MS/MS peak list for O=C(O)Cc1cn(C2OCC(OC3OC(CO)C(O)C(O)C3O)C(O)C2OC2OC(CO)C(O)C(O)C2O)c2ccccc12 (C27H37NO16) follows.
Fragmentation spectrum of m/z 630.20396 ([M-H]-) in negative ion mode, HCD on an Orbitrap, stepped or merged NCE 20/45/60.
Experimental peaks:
# LARGE [> 30 %]
59.01347 [C2H3O2-]	71.01347 [C3H3O2-]	130.06584 [C9H8N-]
# MEDIUM [5–30 %]
73.02916 [C3H5O2-]	85.02914 [C4H5O2-]	89.02409 [C3H5O3-]	101.02407 [C4H5O3-]	113.02413 [C5H5O3-]	119.03478 [C4H7O4-]	174.05544 [C10H8NO2-]	262.10718 [C14H16NO4-]	630.20215 [C27H36NO16-]
# SMALL [≤ 5 %]
55.01857 [C3H3O-]	61.98797	83.01349 [C4H3O2-]	95.01356 [C5H3O2-]	99.00854 [C4H3O3-]	128.04991 [C9H6N-]	161.04512 [C6H9O5-]	200.07139 [C12H10NO2-]
